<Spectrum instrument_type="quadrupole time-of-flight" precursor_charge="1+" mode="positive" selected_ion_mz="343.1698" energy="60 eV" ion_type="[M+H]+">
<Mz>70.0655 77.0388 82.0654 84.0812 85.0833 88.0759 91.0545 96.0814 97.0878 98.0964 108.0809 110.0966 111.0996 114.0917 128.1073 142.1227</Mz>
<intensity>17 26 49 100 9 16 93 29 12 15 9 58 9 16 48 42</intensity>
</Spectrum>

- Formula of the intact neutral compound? C16H26N2O4S
- Substructures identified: methoxy, tertiary amine, sulfonamide, benzene ring, pyrrolidine
- Suggested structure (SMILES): COCCN1CCCC1CNS(=O)(=O)c1cc(C)ccc1OC
- Identified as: 2-methoxy-N-{[1-(2-methoxyethyl)pyrrolidin-2-yl]methyl}-5-methylbenzene-1-sulfonamide
